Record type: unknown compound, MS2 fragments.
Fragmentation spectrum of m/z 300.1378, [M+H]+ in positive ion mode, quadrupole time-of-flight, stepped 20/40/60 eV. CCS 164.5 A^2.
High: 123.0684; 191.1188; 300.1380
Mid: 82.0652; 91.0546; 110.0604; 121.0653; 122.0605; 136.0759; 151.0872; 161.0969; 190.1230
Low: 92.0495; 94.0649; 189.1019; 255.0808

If [M+H]+ is correct, the neutral compound is 300.1378 - 1.0073 = 299.1305 Da.
Elemental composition C13H21N3O3S (+0.5 ppm, RDBE 5), picked from 32 formulas within 10 ppm.
Going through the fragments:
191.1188 C11H15N2O+, loss of C2H7NO2S
151.0872 C8H11N2O+, loss of C5H11NO2S
136.0759 C8H10NO+, loss of C5H12N2O2S
123.0684 C7H9NO+, loss of C6H13N2O2S
122.0605 C7H8NO+, loss of C6H14N2O2S
110.0604 C6H8NO+, loss of C7H14N2O2S
82.0652 C5H8N+, loss of C8H14N2O3S
Pieces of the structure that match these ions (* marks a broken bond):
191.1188 *C1CCN(Cc2cc(OC)ccn2)C1
123.0684 *Cc1cc(OC)ccn1
122.0605 *Cc1cc(OC)ccn1
110.0604 *c1cc(OC)ccn1
Spectrum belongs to N-ethyl-1-[(4-methoxypyridin-2-yl)methyl]pyrrolidine-3-sulfonamide (C13H21N3O3S); structure given as CCNS(=O)(=O)C1CCN(Cc2cc(OC)ccn2)C1.
